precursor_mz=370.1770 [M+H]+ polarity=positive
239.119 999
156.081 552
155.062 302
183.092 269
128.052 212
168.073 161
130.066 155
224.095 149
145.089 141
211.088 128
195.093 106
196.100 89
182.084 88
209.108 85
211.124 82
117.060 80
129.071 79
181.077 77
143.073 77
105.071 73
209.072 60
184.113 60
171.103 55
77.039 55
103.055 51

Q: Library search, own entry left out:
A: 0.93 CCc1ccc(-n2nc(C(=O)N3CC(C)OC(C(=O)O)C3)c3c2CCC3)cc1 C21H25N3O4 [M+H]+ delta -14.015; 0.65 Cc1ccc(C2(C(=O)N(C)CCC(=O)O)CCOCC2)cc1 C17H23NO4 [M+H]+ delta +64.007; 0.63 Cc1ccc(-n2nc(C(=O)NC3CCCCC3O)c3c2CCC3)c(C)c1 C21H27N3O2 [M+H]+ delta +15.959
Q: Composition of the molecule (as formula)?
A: C20H23N3O4
Q: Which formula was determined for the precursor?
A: C20H24N3O4+
Q: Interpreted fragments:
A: 239.119 C15H15N2O+, 211.088 C13H11N2O+, 183.092 C12H11N2+
Q: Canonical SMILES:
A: CCc1ccc(-n2nc(C(=O)N3CCOC(C(=O)O)C3)c3c2CCC3)cc1
Q: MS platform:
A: Bruker timsTOF Pro 2
Q: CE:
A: 60 eV
Q: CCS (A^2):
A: 190.8
